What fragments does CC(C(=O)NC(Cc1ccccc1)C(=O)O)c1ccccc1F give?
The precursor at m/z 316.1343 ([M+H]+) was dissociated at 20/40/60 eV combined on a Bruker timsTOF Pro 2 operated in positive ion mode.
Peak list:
{[120.082 1.000]|[123.061 0.959]|[103.055 0.607]|[166.087 0.340]|[77.039 0.137]|[270.129 0.063]}
